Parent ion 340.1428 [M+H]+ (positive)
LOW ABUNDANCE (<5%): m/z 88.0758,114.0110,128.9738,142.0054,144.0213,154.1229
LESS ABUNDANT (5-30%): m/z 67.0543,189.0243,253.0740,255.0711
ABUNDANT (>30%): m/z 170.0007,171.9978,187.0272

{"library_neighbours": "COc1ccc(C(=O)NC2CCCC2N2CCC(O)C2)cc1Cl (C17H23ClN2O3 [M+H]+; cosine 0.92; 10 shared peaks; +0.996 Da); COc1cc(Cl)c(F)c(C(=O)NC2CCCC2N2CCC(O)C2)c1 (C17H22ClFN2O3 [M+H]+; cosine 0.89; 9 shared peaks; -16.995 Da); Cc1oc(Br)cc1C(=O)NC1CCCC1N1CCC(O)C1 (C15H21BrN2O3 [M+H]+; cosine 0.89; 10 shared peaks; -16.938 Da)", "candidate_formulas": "C16H22ClN3O3 (+1.6 ppm), C14H19ClFN7 (-5.7 ppm), C9H18F5N5O3 (+7.5 ppm); 49 CHNOPSFCl formulas within 10 ppm", "formula": "C16H22ClN3O3", "fragments": "253.0740 C12H14ClN2O2+; 187.0272 C7H8ClN2O2+; 170.0007 C7H5ClNO2+; 67.0543 C5H7+", "smiles": "COc1ncc(C(=O)NC2CCCC2N2CCC(O)C2)cc1Cl", "instrument": "Bruker timsTOF Pro 2", "collision_energy": "40 eV", "ccs": "184.7"}
